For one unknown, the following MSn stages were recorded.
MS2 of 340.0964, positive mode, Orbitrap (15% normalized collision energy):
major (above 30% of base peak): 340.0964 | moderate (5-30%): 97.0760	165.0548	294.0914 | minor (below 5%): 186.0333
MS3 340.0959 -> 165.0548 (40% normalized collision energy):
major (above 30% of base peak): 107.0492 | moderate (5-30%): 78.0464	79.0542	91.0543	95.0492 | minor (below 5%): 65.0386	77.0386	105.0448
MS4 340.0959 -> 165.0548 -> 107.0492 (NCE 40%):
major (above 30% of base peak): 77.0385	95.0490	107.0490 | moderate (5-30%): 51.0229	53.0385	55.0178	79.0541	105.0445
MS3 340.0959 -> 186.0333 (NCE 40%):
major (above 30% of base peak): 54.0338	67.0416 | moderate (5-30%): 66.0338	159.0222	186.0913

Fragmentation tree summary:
C14H18N3O5S+ -(C5H9N3O2S)-> C9H9O3+ -(C2H2O2)-> C7H7O+
C14H18N3O5S+ -(C8H10O3)-> C6H8N3O2S+
adduct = [M+H]+
formula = C14H17N3O5S
smiles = Cc1cnn(C)c1S(=O)(=O)NCc1cccc(OCC(=O)O)c1
